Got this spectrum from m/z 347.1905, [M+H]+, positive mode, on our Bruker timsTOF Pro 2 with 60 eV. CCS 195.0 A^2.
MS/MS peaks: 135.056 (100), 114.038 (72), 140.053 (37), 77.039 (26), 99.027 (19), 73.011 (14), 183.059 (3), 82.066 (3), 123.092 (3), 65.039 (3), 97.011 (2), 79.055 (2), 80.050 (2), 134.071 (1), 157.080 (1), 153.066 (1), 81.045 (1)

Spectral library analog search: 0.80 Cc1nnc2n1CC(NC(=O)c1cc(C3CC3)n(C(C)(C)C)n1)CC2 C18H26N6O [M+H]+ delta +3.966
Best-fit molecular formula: C18H26N4OS
Product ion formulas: 140.053 C7H10NS+, 135.056 C7H7N2O+, 114.038 C5H8NS+
Unsaturation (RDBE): 8
Groups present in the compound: amide; pyrazole; thiazole
Top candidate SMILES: Cc1nc(C)c(C(C)NC(=O)c2cc(C3CC3)nn2C(C)(C)C)s1
